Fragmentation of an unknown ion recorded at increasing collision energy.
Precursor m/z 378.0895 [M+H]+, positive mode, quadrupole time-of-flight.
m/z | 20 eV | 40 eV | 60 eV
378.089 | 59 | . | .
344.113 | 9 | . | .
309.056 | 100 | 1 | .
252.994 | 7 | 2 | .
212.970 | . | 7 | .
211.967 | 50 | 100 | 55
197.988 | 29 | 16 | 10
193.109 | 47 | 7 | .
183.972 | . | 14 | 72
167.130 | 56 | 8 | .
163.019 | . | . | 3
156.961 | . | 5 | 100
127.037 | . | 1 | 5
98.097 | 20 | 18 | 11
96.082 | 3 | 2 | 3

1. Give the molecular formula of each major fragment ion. 309.056 C15H15Cl2N2O+, 211.967 C9H4Cl2NO+, 193.109 C9H13N4O+, 183.972 C8H4Cl2N+, 167.130 C8H15N4+, 98.097 C6H12N+
2. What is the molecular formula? C17H17Cl2N5O
3. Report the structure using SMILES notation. O=C(c1cc2c(Cl)c(Cl)ccc2[nH]1)N1CCCC(Cn2ccnn2)C1
